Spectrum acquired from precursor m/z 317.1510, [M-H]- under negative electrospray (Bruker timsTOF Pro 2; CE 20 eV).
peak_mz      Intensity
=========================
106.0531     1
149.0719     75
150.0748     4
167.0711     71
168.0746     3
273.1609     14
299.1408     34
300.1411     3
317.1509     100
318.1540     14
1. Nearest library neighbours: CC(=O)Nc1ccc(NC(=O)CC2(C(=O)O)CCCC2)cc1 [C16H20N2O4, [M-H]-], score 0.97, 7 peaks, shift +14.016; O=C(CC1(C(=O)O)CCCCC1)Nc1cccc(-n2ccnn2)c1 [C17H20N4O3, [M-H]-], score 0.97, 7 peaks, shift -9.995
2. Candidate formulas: C17H22N2O4 (+1.0 ppm), C15H27O5P (-4.2 ppm), C18H23FN2S (+5.3 ppm), C16H25F2O2P (+7.1 ppm); 33 CHNOPSFCl formulas within 10 ppm
3. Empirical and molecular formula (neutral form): C17H22N2O4
4. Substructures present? carboxylic acid; amide; benzene ring
5. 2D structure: CC(=O)Nc1ccc(NC(=O)CC2(C(=O)O)CCCCC2)cc1
6. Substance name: 1-{[(4-acetamidophenyl)carbamoyl]methyl}cyclohexane-1-carboxylic acid
